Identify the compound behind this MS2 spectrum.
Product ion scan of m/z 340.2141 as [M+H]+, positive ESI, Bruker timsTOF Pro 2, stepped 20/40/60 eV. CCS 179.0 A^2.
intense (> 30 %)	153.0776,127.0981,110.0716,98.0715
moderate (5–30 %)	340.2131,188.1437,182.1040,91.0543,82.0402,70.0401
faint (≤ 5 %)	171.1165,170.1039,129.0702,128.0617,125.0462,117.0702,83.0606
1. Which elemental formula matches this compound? C19H25N5O
2. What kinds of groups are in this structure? urea; benzene ring
3. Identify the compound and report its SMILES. CCn1cnnc1CNC(=O)N1CC2CCCCC21c1ccccc1
